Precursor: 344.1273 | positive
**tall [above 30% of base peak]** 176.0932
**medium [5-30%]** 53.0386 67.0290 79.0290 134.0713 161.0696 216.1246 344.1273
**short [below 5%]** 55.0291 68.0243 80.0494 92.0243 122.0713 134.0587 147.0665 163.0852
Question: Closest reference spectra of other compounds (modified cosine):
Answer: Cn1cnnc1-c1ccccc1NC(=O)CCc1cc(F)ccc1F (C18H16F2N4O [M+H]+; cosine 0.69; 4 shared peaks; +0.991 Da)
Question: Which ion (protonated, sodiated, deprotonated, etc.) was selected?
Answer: [M+H]+
Question: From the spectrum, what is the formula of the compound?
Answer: C17H18ClN5O
Question: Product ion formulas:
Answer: 216.1246 C11H14N5+, 176.0932 C8H10N5+, 161.0696 C7H7N5+, 53.0386 C4H5+
Question: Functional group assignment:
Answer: benzene ring, pyrrolidine, pyrimidine, aryl chloride
Question: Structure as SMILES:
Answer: CCc1cc(N2CCC(Oc3ccc(Cl)cc3)C2)n2ncnc2n1
Question: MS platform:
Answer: Orbitrap ID-X, MSn scans merged into one pseudo-MS2
Question: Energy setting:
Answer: merged NCE 20/40/45/60
